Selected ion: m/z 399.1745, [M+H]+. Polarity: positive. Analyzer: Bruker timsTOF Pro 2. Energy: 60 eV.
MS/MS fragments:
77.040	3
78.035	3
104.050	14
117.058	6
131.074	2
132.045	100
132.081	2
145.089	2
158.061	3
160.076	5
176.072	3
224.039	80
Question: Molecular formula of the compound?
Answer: C22H26N2O3S
Question: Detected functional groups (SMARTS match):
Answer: amide, aniline nitrogen, sulfonamide, benzene ring
Question: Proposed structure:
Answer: C(=O)(c1ccc(N2CCCS2(=O)=O)cc1)N1CC(C(C)(C)C)c2ccccc21
